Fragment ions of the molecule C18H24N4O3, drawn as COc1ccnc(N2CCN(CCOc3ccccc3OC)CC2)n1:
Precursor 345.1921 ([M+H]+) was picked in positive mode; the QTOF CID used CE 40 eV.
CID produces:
70.066 2 C4H8N+
95.061 7 C5H7N2+
96.045 2
109.040 6 C5H5N2O+
124.088 4 C6H10N3+
126.067 11 C5H8N3O+
137.059 2 C8H9O2+
138.066 2 C6H8N3O+
150.068 3 C7H8N3O+
151.075 3 C9H11O2+
152.083 100 C7H10N3O+
178.098 38 C9H12N3O+
194.118 4 C11H16NO2+
CCS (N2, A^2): 182.6
